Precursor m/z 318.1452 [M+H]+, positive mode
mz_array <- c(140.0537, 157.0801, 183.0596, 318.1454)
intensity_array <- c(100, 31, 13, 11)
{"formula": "C14H21F2N3OS", "smiles": "s1cc(C(C)NC(=O)NC2CCC(F)(F)CC2)nc1CC", "name": "1-(4,4-difluorocyclohexyl)-3-[1-(2-ethyl-1,3-thiazol-4-yl)ethyl]urea", "instrument": "Bruker timsTOF Pro 2", "collision_energy": "20 eV", "ccs": "177.2"}
